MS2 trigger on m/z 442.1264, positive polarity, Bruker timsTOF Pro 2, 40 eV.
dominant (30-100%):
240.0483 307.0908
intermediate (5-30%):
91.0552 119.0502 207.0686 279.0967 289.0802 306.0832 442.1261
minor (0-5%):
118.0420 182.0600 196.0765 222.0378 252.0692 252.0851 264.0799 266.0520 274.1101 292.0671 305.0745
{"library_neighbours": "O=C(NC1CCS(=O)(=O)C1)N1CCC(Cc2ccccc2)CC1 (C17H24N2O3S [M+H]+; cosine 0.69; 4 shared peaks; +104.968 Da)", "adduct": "[M+H]+", "formula": "C22H23N3O3S2", "fragments": "307.0908 C18H15N2OS+; 289.0802 C18H13N2S+; 91.0552 C7H7+", "groups": "amide; sulfone; tertiary amine; benzene ring; thiazole", "smiles": "O=C(Nc1ccc2nc(C3CC3)sc2c1)c1cccc(CN2CCS(=O)(=O)CC2)c1"}
